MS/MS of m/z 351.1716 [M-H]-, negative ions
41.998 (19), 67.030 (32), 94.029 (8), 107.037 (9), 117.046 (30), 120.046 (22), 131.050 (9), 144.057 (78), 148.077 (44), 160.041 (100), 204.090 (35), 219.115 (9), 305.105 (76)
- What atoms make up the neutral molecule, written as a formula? C21H24N2O3
- Which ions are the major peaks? 305.105 C19H15NO3-; 160.041 C9H6NO2-; 148.077 C9H10NO-
- Which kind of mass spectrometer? Orbitrap ID-X
- CE: 45% (normalized)
